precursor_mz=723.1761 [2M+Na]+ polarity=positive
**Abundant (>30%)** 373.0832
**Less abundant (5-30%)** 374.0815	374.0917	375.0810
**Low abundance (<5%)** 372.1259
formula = C16H18N2O5S
instrument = Bruker timsTOF Pro 2
collision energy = 20/40/60 eV combined
ccs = 256.3
